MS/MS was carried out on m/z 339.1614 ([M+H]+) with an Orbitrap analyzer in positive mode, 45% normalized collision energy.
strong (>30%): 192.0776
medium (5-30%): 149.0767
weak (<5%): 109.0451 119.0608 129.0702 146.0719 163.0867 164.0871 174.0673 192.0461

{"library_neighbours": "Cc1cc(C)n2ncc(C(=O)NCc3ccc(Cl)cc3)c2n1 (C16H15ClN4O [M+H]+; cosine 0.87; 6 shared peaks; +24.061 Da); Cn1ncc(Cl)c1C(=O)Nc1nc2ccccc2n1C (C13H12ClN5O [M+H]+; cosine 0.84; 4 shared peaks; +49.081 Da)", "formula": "C19H19FN4O", "smiles": "NCc1ccc2nc(C(=O)N3CCCC3c3ccc(F)cc3)cn2c1"}
